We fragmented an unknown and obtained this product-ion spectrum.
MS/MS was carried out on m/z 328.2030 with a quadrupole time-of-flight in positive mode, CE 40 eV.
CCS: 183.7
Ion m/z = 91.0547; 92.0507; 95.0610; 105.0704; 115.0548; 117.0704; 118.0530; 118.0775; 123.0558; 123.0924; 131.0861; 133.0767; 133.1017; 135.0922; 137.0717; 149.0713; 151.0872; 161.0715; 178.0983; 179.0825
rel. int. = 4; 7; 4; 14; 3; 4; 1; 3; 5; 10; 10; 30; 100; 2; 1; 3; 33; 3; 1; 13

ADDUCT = [M+H]+
FORMULA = C19H25N3O2
SMILES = C1COCC1c1nn(C)cc1C(=O)NC(C)c1cc(C)cc(C)c1
